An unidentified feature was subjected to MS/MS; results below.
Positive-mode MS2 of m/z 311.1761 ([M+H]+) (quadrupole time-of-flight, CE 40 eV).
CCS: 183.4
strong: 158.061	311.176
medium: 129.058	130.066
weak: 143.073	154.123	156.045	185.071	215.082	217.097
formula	C19H22N2O2
name	4-(quinoline-6-carbonyl)-1-oxa-4-azaspiro[5.5]undecane
smiles	O=C(c1ccc2ncccc2c1)N1CCOC2(CCCCC2)C1
